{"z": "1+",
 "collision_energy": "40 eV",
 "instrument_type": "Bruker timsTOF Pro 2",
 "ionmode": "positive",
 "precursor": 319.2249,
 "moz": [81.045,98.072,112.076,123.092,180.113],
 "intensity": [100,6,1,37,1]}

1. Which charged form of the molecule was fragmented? [M+H]+
2. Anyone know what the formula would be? C16H26N6O
3. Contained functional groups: alcohol, tertiary amine, piperidine, pyrazole
4. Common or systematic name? 3-[(4-methyl-4H-1,2,4-triazol-3-yl)methyl]-1-{[1-(propan-2-yl)-1H-pyrazol-5-yl]methyl}piperidin-3-ol
5. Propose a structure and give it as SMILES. CC(C)n1nccc1CN1CCCC(O)(Cc2nncn2C)C1
